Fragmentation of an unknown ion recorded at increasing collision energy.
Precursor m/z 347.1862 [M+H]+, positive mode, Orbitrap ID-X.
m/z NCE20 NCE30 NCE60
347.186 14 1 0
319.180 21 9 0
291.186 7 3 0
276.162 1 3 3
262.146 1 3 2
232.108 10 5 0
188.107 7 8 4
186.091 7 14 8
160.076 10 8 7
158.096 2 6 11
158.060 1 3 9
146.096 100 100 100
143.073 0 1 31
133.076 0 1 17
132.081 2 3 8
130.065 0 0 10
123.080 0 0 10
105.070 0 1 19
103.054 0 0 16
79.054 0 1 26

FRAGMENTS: 160.076 C10H10NO+; 143.073 C10H9N+; 105.070 C8H9+; 103.054 C8H7+; 79.054 C6H7+
FORMULA: C21H22N4O
SMILES: CCc1ccc(-n2nnc(C(=O)N3CCCc4ccccc43)c2C)cc1
